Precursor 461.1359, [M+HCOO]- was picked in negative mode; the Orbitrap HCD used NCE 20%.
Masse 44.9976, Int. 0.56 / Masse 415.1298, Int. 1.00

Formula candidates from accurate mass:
C24H26ClFOS (0.0 ppm), C30H18F2 (+0.1 ppm), C24H20N2O5 (+1.1 ppm), C12H20F4N8O2S (+2.6 ppm), C19H26ClF5S (+3.1 ppm); 96 CHNOPSFCl formulas within 5 ppm
Determine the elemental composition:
C24H20N2O5
Identify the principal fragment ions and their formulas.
415.1298 C24H19N2O5-; 44.9976 CHO2-
What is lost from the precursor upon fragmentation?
CH2O2 (formic acid from the adduct) to 415.1298
Write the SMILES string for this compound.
CCN1C(=O)c2ccccc2Oc2ccc(C(=O)NCc3ccc4c(c3)OCO4)cc21
Compound:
N-(1,3-BENZODIOXOL-5-YLMETHYL)-10-ETHYL-11-OXO-10,11-DIHYDRODIBENZO[B,F][1,4]OXAZEPINE-8-CARBOXAMIDE
